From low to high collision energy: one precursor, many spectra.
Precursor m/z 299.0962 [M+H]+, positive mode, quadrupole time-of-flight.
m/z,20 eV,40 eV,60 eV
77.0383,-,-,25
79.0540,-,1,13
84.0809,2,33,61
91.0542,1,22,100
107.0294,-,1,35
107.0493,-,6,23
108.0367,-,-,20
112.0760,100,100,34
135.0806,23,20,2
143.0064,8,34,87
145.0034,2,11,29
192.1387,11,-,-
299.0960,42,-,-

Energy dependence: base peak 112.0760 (C6H10NO+) at low CE -> 91.0542 (C7H7+) at high CE.
Anyone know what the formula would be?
C14H16ClFN2O2
Any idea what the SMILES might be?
CN1C(=O)CCCC1C(=O)NCc1ccc(Cl)c(F)c1
